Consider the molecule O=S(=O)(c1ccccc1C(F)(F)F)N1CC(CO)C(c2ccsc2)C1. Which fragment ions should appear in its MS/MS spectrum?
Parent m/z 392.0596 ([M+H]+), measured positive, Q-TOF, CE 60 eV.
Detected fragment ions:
strong (>30%): 145.026 [C7H4F3+]
medium (5-30%): 97.011 [C5H5S+] 103.054 115.054 123.026 [C7H7S+] 134.019 [C8H6S+] 135.026 [C8H7S+] 137.042 [C8H9S+]
weak (<5%): 79.054 [C6H7+] 91.054 102.034 104.061 105.070 110.019 [C6H6S+] 111.026 [C6H7S+] 136.024 147.028 149.030 [C8H7NS+] 149.042 [C9H9S+] 150.037 [C8H8NS+]
CCS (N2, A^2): 177.1
